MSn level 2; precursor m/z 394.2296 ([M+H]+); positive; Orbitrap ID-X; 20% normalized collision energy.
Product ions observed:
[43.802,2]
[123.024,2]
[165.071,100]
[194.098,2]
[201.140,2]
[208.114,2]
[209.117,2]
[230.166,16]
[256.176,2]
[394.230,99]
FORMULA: C24H28FN3O
CLASS: Carbonyl compounds
NAME: lumateperone
SMILES: CN1CCN2c3c(cccc31)C1CN(CCCC(=O)c3ccc(F)cc3)CCC12
